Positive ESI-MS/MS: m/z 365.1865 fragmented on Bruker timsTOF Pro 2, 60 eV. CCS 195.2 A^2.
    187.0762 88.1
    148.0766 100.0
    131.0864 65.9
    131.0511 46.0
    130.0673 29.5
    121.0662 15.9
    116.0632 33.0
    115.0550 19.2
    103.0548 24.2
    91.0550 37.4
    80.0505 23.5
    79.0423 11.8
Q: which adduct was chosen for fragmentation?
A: [M+H]+
Q: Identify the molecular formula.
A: C22H24N2O3
Q: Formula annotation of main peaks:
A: 187.0762 C12H11O2+; 148.0766 C9H10NO+; 131.0864 C10H11+
Q: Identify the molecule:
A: N,3,4,7-tetramethyl-N-[(2R,3S)-2-(pyridin-3-yl)oxolan-3-yl]-1-benzofuran-2-carboxamide
Q: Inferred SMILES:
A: Cc1ccc(C)c2c(C)c(C(=O)N(C)C3CCOC3c3cccnc3)oc12
